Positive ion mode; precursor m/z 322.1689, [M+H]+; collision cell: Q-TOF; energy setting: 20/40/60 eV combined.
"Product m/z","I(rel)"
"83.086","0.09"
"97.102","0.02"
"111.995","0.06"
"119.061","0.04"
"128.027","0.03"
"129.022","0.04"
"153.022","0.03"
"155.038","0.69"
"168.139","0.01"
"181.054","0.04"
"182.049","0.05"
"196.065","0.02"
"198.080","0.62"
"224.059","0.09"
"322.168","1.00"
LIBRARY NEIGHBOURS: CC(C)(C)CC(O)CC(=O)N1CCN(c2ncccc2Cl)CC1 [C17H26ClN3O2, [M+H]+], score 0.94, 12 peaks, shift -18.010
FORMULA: C17H24ClN3O
SMILES: CC(C)(CC(=O)N1CCN(c2ncccc2Cl)CC1)C1CC1
NAME: 1-[4-(3-chloropyridin-2-yl)piperazin-1-yl]-3-cyclopropyl-3-methylbutan-1-one
